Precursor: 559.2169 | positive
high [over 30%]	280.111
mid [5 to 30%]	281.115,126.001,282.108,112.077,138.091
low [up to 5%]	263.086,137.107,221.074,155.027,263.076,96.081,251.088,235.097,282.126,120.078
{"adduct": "[2M+H]+", "neutral_mass": "279.1041", "formula": "C13H17N3O2S", "precursor_ion": "C26H35N6O4S2+", "fragments": "280.111 C13H18N3O2S+; 138.091 C8H12NO+; 137.107 C8H13N2+; 126.001 C5H4NOS+; 112.077 C6H10NO+", "rdbe": "7", "smiles": "Cc1cc(C(=O)N2CCC3NC(=O)CCC3C2)ns1", "instrument": "Bruker timsTOF Pro 2", "collision_energy": "20/40/60 eV combined", "ccs": "224.8"}
